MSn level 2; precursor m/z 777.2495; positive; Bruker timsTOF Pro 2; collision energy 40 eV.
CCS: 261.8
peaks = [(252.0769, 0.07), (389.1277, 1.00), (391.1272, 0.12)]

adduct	[2M+H]+
formula	C18H20N4O4S
name	3-(diethylsulfamoyl)-N-(2-oxo-2,3-dihydro-1H-1,3-benzodiazol-5-yl)benzamide
smiles	c1c(NC(=O)c2cccc(S(=O)(=O)N(CC)CC)c2)ccc2[nH]c(=O)[nH]c12
